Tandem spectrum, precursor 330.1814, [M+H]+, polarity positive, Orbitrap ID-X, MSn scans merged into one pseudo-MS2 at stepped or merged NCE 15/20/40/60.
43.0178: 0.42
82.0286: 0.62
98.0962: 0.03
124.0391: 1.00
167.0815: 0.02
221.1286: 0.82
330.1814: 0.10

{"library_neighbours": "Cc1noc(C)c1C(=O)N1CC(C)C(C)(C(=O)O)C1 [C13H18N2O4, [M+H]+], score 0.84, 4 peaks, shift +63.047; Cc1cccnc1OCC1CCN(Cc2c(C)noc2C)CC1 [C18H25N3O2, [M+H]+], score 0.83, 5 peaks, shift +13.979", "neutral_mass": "329.1739", "candidate_formulas": "C18H23N3O3 (+0.6 ppm), C13H26F3N3OS (-2.3 ppm), C15H27ClF3NO (+2.4 ppm), C13H24ClN7O (+3.2 ppm); 17 CHNOPSFCl formulas within 5 ppm", "formula": "C18H23N3O3", "precursor_ion": "C18H24N3O3+", "fragments": "221.1286 C12H17N2O2+, 124.0391 C6H6NO2+, 98.0962 C6H12N+, 82.0286 C4H4NO+, 43.0178 C2H3O+", "groups": "amide, pyridine, piperidine", "smiles": "Cc1cc(OCC2CCCN(C(=O)c3c(C)noc3C)C2)ccn1"}
